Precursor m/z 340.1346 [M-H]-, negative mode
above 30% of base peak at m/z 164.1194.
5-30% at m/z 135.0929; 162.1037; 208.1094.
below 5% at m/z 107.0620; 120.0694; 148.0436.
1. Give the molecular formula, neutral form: C15H23N3O4S
2. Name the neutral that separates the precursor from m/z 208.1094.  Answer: C5H8O2S
3. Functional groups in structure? carboxylic acid, sulfonamide, piperidine, imidazole
4. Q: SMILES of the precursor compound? Cc1nc(C2CCN(S(=O)(=O)CC3CCC3)CC2)[nH]c1C(=O)O
5. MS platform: Bruker timsTOF Pro 2
6. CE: 40 eV
7. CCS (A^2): 179.8
